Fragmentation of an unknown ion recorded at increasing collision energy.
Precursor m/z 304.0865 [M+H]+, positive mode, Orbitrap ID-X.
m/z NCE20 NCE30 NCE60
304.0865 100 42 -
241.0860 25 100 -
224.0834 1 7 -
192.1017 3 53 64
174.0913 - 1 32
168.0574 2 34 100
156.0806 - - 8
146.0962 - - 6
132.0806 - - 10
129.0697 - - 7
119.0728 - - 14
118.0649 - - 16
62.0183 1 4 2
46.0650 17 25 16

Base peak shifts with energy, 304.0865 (C14H20Cl2NO2+) first, then 168.0574 (C9H11ClN+) at the top of the ramp.
1. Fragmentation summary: 241.0860 C12H16ClNO2+, 192.1017 C11H14NO2+, 174.0913 C11H12NO+, 168.0574 C9H11ClN+, 132.0806 C9H10N+, 119.0728 C8H9N+, 118.0649 C8H8N+
2. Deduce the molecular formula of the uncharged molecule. C14H19Cl2NO2
3. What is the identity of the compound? chlorambucil
4. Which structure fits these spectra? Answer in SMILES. C(CC(=O)O)Cc1ccc(N(CCCl)CCCl)cc1
